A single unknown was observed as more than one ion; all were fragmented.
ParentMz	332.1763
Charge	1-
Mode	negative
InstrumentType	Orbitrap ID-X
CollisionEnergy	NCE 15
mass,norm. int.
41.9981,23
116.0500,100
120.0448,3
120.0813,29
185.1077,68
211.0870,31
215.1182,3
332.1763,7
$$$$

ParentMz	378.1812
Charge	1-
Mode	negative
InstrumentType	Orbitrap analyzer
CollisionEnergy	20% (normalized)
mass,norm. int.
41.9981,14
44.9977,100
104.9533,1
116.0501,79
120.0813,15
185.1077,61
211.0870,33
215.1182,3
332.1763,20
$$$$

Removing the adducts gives 333.1836 from 332.1763 as [M-H]-, 333.1830 from 378.1812 as [M+HCOO]-.
FORMULA	C21H23N3O
FRAGMENTS	from the [M-H]- precursor, 211.0870 C13H11N2O-; 185.1077 C12H13N2-; 120.0813 C8H10N-; 116.0500 C8H6N-; 41.9981 CNO-
SMILES	CCc1ccc(NC(=O)N2CCCC2C(C#N)c2ccccc2)cc1
